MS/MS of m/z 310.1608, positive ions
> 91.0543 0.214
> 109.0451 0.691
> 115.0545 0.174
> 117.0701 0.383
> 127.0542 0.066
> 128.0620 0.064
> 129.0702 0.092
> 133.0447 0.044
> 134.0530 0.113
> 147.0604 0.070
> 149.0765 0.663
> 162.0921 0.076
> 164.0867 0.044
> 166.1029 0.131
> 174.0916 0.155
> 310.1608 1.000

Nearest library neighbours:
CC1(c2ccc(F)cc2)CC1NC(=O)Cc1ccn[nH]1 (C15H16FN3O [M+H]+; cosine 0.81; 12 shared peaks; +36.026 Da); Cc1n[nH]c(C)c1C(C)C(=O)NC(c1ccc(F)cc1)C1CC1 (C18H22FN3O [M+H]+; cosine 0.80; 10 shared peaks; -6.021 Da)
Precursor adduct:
[M+H-NH3]+
Based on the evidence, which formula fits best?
C20H23FN2O
Deduce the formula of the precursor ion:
C20H21FNO+
Telltale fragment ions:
109.0451 = fluorobenzyl, 91.0543 = benzyl/tropylium
Give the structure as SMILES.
NC(CCC(=O)N1CCCC1c1ccc(F)cc1)c1ccccc1
Instrument:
Bruker timsTOF Pro 2
Collision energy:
stepped 20/40/60 eV
Collision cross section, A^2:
173.5
